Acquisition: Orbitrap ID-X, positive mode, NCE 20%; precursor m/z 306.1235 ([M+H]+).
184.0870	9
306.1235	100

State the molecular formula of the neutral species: C18H15N3O2
Major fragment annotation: 184.0870 C11H10N3+
Loss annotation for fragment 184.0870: C7H6O2
Compound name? 5-Benzo[1,3]dioxol-5-yl-2-methyl-5,6-dihydro-pyrazolo[1,5-c]quinazoline
Any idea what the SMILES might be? Cc1cc2n(n1)C(c1ccc3c(c1)OCO3)Nc1ccccc1-2
